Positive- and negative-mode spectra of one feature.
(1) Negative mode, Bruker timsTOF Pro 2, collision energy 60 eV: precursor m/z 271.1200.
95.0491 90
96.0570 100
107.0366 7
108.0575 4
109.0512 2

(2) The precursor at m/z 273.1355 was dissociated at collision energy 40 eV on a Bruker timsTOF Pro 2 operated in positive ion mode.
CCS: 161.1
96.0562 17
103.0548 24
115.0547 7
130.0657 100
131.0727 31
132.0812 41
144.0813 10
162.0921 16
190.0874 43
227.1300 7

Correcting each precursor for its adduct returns 272.1273 from 271.1200 as [M-H]-, 272.1282 from 273.1355 as [M+H]+.
{"formula": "C14H16N4O2", "fragments": "from the [M-H]- precursor, 108.0575 C5H6N3-; 107.0366 C4H3N4-; 96.0570 C4H6N3-", "smiles": "Cc1n[nH]c(CN2Cc3ccccc3C(C(=O)O)C2)n1"}
